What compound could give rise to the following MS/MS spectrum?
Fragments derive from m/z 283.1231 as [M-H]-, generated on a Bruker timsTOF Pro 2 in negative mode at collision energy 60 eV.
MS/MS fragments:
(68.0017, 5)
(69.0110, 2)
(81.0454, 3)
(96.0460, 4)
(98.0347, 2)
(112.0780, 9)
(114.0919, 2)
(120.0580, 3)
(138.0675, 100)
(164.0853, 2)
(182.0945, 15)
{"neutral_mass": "284.1307", "precursor_ion": "C12H19N4O2S-", "formula": "C12H20N4O2S", "name": "3-methyl-1-[3-(propan-2-yl)-1,2,4-thiadiazol-5-yl]-3-{[(1s,3s)-3-hydroxycyclobutyl]methyl}urea", "smiles": "s1nc(C(C)C)nc1NC(=O)N(C)CC1CC(O)C1"}
